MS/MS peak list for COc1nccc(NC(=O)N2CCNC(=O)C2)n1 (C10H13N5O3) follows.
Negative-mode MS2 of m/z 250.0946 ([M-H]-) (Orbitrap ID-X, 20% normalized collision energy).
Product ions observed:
major [above 30% of base peak]:
41.9981	207.0880	250.0938
moderate [5-30%]:
99.0559	124.0511	125.0351
